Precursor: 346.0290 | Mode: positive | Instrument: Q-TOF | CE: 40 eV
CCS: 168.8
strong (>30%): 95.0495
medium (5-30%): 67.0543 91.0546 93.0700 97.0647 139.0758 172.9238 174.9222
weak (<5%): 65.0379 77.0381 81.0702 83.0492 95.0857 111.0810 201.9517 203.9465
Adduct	[M+H]+
Neutral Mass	345.0212
Formula	C13H16BrNO5
Fragments	172.9238 C5H2BrO2+; 139.0758 C8H11O2+; 95.0495 C6H7O+
Smiles	O=C(NCC(C(=O)O)C1CCOCC1)c1ccc(Br)o1
Name	3-[(5-bromofuran-2-yl)formamido]-2-(oxan-4-yl)propanoic acid
